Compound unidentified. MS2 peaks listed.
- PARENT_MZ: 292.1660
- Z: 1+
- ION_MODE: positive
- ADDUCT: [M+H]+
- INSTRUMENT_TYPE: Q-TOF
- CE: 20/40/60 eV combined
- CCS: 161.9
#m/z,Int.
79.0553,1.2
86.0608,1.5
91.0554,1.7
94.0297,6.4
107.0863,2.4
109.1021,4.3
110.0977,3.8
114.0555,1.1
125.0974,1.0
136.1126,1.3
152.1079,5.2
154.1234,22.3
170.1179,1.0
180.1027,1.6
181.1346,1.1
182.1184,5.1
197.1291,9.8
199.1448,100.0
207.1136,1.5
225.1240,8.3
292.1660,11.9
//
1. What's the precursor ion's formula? C15H22N3O3+
2. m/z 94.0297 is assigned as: C5H4NO+
3. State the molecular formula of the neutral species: C15H21N3O3
4. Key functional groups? amide, piperidine
5. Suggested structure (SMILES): NC(=O)C1CCC(C2CCN(C(=O)c3ccc[nH]3)CC2)O1
